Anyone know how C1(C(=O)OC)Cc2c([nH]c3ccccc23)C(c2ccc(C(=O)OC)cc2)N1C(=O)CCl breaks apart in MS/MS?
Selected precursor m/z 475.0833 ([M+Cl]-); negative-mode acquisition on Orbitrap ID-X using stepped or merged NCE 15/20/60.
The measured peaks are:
m/z (Th)	norm. int. %
217.090	37
276.102	41
439.105	100
